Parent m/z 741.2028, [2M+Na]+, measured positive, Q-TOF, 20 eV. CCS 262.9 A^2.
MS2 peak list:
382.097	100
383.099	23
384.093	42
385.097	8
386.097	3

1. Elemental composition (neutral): C15H22ClN3O3S
